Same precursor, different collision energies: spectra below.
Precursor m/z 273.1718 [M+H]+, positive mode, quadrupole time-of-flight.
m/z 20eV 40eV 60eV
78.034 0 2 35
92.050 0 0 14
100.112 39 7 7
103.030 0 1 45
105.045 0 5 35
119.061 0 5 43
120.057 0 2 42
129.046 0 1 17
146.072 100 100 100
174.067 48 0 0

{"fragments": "174.067 C9H8N3O+; 146.072 C8H8N3+; 129.046 C8H5N2+; 120.057 C6H6N3+; 119.061 C7H7N2+; 105.045 C6H5N2+; 103.030 C6H3N2+; 100.112 C6H14N+", "formula": "C15H20N4O", "smiles": "CC(Nc1ncccc1C#N)C(=O)N1CCCCC1C"}
